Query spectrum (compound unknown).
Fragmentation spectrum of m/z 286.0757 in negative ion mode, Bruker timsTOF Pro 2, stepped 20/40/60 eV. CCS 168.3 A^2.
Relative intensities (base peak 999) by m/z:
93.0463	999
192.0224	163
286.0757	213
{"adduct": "[M-H]-", "formula": "C15H14ClN3O", "groups": "urea; benzene ring; pyridine; aryl chloride", "smiles": "O=C(Nc1cccnc1)N1CCc2c(Cl)cccc2C1"}
